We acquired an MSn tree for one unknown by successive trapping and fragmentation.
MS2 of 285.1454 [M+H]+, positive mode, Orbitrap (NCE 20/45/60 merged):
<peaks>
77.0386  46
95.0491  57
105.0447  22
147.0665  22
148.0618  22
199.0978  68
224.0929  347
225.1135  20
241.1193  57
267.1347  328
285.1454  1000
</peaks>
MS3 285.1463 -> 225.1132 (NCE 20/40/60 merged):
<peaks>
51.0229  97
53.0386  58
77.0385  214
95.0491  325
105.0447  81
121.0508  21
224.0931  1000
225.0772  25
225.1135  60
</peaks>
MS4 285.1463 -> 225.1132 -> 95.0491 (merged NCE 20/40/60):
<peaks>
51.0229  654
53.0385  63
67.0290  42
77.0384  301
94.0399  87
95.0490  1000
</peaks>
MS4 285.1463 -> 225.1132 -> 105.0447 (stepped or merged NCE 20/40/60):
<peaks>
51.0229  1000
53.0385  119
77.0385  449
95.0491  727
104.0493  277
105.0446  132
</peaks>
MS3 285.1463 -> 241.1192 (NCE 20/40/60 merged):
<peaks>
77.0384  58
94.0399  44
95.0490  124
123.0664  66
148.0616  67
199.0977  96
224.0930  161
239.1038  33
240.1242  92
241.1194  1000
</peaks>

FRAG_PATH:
C14H17N6O+ -(CH4N2O)-> C13H13N4+
C14H17N6O+ -(C2H4O)-> C12H13N6+
{"formula": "C14H16N6O", "smiles": "Cn1ncc2c(Nc3ccccc3)nc(NCCO)nc21"}
